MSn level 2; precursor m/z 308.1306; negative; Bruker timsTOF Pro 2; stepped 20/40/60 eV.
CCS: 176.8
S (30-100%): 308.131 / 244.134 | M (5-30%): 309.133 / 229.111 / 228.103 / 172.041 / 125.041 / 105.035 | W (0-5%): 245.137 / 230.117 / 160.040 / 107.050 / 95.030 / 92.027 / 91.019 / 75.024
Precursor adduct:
[M-H]-
Provide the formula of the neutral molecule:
C16H20FNO4
What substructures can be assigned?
carboxylic acid, amide, methoxy, benzene ring, aryl fluoride
Candidate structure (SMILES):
COc1cccc(C(=O)NC2(C(=O)O)CCC(C)CC2)c1F
What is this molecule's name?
1-(2-fluoro-3-methoxybenzamido)-4-methylcyclohexane-1-carboxylic acid
